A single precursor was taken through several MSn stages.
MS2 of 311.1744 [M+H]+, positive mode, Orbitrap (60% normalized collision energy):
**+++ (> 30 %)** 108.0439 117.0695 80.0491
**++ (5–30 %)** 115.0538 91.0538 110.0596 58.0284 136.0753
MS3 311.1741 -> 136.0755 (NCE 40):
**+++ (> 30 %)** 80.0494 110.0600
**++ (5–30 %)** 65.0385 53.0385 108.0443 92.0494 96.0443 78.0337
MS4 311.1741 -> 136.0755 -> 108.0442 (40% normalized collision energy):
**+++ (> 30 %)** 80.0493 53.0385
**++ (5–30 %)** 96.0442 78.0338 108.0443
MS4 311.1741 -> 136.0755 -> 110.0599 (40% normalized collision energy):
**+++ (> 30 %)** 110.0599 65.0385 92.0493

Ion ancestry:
C19H23N2O2+ -(C11H13NO)-> C8H10NO+ -(C2H4)-> C6H6NO+
C19H23N2O2+ -(C11H13NO)-> C8H10NO+ -(C2H2)-> C6H8NO+
Which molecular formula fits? C19H22N2O2
Structure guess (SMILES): CCOc1ncccc1CN(C)C(=O)C1(c2ccccc2)CC1
Title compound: N-[(2-ETHOXYPYRIDIN-3-YL)METHYL]-N-METHYL-1-PHENYLCYCLOPROPANE-1-CARBOXAMIDE
